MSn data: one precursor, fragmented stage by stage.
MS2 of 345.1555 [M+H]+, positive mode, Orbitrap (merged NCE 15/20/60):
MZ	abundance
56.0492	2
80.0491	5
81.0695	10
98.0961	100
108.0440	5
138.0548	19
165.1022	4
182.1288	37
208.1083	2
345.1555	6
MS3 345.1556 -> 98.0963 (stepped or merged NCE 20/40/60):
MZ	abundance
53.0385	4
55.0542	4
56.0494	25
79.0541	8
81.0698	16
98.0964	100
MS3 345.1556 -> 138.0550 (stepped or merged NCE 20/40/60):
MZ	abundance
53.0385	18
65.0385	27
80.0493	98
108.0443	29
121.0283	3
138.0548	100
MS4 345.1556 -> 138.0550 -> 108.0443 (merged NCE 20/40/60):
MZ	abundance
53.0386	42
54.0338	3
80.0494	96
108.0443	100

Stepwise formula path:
C17H21N4O4+ -(C11H9N3O4)-> C6H12N+
C17H21N4O4+ -(C10H13N3O2)-> C7H8NO2+ -(CH2O)-> C6H6NO+
1. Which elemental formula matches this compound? C17H20N4O4
2. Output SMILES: Cc1noc(C2(NC(=O)Nc3ccc4c(c3)OCO4)CCCCC2)n1
